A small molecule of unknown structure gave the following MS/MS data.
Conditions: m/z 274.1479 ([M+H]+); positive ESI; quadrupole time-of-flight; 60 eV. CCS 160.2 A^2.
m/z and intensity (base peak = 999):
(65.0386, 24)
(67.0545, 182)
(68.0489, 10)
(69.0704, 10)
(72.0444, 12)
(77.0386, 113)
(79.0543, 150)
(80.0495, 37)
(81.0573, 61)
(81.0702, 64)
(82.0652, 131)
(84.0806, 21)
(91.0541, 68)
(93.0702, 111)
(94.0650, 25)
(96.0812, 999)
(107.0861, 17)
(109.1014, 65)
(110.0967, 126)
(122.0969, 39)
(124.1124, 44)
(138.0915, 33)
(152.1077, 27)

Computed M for [M+H]+: 274.1479 - 1.0073 = 273.1406
10 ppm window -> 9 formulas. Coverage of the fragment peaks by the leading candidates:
C11H17F2N5O +1.9 ppm, 99%
C13H23NO3S +2.8 ppm, 99%
C14H16FN5 +6.0 ppm, 96%
Tie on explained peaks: C13H23NO3S vs C11H17F2N5O. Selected C13H23NO3S at +2.8 ppm, RDBE 3.
Candidate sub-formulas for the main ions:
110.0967 C7H12N+, loss of C6H12O3S
96.0812 C6H10N+, loss of C7H14O3S
82.0652 C5H8N+, loss of C8H16O3S
79.0543 C6H7+, loss of C7H17NO3S
67.0545 C5H7+, loss of C8H17NO3S
Name: 1-{octahydro-1H-cyclopenta[b]pyridin-1-yl}-2-(propane-2-sulfonyl)ethan-1-one; Formula: C13H23NO3S; SMILES: CC(C)S(=O)(=O)CC(=O)N1CCCC2CCCC21
